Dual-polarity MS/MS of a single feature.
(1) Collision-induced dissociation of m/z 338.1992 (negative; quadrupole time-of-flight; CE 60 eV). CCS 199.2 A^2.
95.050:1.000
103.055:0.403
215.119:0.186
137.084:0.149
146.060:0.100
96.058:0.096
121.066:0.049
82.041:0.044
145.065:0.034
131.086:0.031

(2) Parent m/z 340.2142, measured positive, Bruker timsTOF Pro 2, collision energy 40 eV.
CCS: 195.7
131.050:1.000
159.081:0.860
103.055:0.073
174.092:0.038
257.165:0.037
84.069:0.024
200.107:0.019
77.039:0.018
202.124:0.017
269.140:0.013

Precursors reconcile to 339.2065 from 338.1992 as [M-H]-, 339.2069 from 340.2142 as [M+H]+.
Formula	C19H25N5O
Fragments	from the [M+H]+ precursor, 257.165 C16H21N2O+, 174.092 C11H12NO+, 159.081 C11H11O+, 131.050 C9H7O+, 103.055 C8H7+
Smiles	Cc1nc(CN2CCN(C(=O)c3ccc(C4CCC4)cc3)CC2)n[nH]1
